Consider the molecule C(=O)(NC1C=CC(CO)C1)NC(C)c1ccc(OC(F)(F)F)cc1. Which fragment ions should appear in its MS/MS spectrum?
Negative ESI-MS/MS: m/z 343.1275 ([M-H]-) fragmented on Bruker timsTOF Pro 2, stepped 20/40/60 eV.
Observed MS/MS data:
77.041;0.04
80.051;0.02
80.054;0.05
84.991;0.27
112.076;0.07
137.071;0.06
161.021;0.13
230.043;0.90
247.070;0.54
300.123;0.03
313.120;0.31
343.127;1.00
CCS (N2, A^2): 179.5
